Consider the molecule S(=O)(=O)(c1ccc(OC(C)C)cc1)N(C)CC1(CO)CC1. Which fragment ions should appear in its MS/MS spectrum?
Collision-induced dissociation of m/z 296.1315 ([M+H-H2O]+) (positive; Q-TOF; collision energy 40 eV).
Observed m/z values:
MZ=82.0656|INT=0.02
MZ=93.0338|INT=1.00
MZ=109.0286|INT=0.08
MZ=111.0445|INT=0.07
MZ=141.0018|INT=0.03
MZ=156.9959|INT=0.54
